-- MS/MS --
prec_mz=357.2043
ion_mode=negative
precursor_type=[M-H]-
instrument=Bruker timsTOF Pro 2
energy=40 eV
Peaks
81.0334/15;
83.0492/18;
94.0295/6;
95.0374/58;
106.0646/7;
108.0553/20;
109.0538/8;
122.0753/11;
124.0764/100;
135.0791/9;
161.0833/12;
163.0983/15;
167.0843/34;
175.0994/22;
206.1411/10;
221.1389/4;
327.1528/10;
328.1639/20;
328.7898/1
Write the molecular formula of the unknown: C18H26N6O2. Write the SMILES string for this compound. CCCc1onc(C)c1C(=O)N1CC2(CN(C)CC2c2nnc(C)[nH]2)C1.
